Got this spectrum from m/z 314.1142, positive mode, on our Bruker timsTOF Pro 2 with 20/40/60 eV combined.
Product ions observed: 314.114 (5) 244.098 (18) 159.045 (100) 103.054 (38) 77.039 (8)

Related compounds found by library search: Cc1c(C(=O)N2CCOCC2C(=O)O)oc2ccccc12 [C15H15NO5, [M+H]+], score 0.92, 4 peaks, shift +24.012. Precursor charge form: [M+H]+. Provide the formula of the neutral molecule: C16H15N3O4. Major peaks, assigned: 244.098 C14H14NO3+, 159.045 C10H7O2+, 103.054 C8H7+, 77.039 C6H5+. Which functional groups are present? amide, benzene ring, morpholine, furan. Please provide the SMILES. Cc1cccc2cc(C(=O)N3CCOCC3c3ncon3)oc12.
